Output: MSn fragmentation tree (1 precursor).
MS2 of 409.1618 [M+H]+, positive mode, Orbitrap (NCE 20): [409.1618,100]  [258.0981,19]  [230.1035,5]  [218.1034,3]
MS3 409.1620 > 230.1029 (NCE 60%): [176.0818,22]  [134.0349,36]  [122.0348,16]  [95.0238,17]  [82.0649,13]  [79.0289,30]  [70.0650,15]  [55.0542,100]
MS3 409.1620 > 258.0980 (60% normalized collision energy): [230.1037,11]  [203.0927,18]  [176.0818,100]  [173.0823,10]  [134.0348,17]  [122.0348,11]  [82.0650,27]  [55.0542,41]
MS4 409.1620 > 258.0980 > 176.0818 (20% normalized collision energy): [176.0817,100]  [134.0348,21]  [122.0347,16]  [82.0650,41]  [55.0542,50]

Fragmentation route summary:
C20H21N6O4+ -(C9H9NO3)-> C11H12N5O+
C20H21N6O4+ -(C8H9NO2)-> C12H12N5O2+
Q: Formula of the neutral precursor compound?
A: C20H20N6O4
Q: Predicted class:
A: Benzene and substituted derivatives / Benzoic acids and derivatives
Q: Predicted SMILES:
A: COC(=O)c1ccc(NC(=O)Cn2cnc3nc(N4CCCC4)ncc3c2=O)cc1
